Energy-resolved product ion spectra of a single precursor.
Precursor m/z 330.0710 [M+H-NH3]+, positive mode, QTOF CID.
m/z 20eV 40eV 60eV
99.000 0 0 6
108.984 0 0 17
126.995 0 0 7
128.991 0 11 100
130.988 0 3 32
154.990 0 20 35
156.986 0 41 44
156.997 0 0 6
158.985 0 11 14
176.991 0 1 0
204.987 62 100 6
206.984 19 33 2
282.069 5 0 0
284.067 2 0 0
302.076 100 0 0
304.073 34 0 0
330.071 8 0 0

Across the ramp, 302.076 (C14H15ClF2NO2+) is the base peak at the low end and 128.991 (C6H3ClF+) at the high end.
{"fragments": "302.076 C14H15ClF2NO2+, 204.987 C8H4ClF2O2+, 154.990 C7H4ClO2+, 128.991 C6H3ClF+, 108.984 C6H2Cl+", "formula": "C15H17ClF2N2O3", "smiles": "CN(C(=O)c1cc(Cl)ccc1OC(F)F)C1(C(N)=O)CCCC1"}
